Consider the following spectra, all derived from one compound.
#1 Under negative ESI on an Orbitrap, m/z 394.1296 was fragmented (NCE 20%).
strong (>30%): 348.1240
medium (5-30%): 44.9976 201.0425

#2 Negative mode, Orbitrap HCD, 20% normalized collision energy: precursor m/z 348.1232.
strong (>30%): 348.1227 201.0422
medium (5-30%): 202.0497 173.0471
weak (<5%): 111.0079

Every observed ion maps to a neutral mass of 349.1314 from 394.1296 as [M+HCOO]-, 349.1305 from 348.1232 as [M-H]-.
Formula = C21H19NO4
Fragments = from the [M-H]- precursor, 202.0497 C11H8NO3-; 201.0422 C11H7NO3-; 173.0471 C10H7NO2-
Smiles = c1(OC(C)C(=O)c2ccc(C)cc2)cccc(NC(=O)c2ccco2)c1
